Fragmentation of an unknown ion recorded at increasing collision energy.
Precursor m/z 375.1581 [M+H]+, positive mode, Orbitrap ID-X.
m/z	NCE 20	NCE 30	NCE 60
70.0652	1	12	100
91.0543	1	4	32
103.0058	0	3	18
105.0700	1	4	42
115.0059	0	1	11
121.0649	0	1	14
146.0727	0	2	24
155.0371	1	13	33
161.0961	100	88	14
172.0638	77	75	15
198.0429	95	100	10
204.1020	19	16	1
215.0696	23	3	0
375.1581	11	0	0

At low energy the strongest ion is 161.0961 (C11H13O+), but at high energy 70.0652 (C4H8N+) outgrows it.
Give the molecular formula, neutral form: C19H23ClN4O2
Structure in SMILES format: COc1ccccc1C1(CNC(=O)N2CCC(n3cc(Cl)cn3)C2)CC1
